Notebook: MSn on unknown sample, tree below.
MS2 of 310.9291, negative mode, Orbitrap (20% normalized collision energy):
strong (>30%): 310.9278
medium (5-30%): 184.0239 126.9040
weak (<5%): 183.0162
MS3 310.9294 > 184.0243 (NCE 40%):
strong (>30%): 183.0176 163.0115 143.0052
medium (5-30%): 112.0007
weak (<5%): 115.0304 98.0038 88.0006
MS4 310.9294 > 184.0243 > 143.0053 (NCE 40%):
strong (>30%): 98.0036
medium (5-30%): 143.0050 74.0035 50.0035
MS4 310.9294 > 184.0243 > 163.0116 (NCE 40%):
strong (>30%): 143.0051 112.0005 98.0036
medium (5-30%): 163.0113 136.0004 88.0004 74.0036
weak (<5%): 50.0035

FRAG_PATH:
C8H3F3IN2- -(I)-> C8H3F3N2- -(FH2)-> C8HF2N2-
By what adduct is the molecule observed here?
[M-H]-
Molecular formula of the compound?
C8H4F3IN2
Predicted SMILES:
FC(F)(F)c1ccc2c(I)[nH]nc2c1
